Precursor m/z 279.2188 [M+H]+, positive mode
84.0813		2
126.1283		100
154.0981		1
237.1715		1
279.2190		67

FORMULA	C15H26N4O
FRAGMENTS	126.1283 C8H16N+
SMILES	CC(C)N1CCCCC1C(=O)NCCc1nccn1C
INSTRUMENT	Bruker timsTOF Pro 2
COLLISION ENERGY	20 eV
CCS	167.6
